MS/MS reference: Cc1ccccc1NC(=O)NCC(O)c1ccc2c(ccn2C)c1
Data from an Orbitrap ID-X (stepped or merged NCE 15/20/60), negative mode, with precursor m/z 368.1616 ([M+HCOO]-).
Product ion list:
44.9977 999
215.0815 951
322.1551 459
41.9980 195
106.0656 125
